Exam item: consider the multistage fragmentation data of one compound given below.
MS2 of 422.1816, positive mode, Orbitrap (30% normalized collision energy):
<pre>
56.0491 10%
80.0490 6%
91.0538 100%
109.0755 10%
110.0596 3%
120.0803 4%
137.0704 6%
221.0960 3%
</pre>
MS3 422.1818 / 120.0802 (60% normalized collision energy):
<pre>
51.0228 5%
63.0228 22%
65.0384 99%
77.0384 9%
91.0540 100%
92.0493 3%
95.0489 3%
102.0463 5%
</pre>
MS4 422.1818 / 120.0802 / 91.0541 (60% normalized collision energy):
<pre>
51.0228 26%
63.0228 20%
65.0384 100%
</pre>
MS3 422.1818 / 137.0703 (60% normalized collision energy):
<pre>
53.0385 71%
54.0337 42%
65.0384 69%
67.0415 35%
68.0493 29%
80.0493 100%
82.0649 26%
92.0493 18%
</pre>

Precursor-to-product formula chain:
C22H24N5O4+, minus C14H14N4O4 gives C8H10N+, minus CH3N gives C7H7+
C22H24N5O4+, minus C15H15N3O3 gives C7H9N2O+
Q: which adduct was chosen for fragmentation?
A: [M+H]+
Q: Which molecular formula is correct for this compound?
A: C22H23N5O4
Q: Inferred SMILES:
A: O=C(NCC(=O)N1CC(n2cc(COc3ccccc3)nn2)C1)OCc1ccccc1
